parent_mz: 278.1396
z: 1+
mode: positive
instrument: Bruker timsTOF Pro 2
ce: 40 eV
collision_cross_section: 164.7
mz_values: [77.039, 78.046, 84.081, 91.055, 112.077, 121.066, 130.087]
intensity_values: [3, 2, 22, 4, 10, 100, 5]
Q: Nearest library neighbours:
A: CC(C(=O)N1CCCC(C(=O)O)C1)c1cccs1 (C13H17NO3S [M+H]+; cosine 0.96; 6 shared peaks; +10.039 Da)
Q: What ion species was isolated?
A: [M+H]+
Q: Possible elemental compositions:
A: C8H19N7O2S (+0.8 ppm), C15H19NO4 (+3.3 ppm), C13H24FNS2 (-4.0 ppm), C8H16FN7O3 (+8.9 ppm); 17 CHNOPSFCl formulas within 10 ppm
Q: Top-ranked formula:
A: C15H19NO4
Q: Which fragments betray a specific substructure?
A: 121.066 = methoxybenzyl; 91.055 = benzyl/tropylium; 77.039 = phenyl
Q: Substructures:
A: carboxylic acid; amide; methoxy; benzene ring; pyrrolidine
Q: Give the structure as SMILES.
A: COc1ccc(CC(=O)N2CCC(C)(C(=O)O)C2)cc1
